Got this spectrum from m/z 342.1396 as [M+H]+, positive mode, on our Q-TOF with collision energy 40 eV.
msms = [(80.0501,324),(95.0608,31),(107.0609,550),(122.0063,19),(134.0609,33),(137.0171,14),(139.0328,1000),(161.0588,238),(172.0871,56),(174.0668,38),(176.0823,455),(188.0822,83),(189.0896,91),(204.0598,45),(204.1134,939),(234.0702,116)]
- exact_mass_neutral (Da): 341.1310
- Write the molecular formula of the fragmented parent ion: C17H20N5OS+
- Which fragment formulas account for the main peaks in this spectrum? 204.1134 C11H14N3O+, 139.0328 C6H7N2S+, 107.0609 C6H7N2+
- Precursor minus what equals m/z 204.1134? C6H6N2S
- MolecularFormula: C17H19N5OS
- Key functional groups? methoxy, aniline nitrogen, thioether, benzene ring, pyridine
- What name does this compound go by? 6-({[4-ethyl-5-(2-methoxyphenyl)-4H-1,2,4-triazol-3-yl]sulfanyl}methyl)pyridin-2-amine
- Can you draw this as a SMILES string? CCn1c(SCc2cccc(N)n2)nnc1-c1ccccc1OC
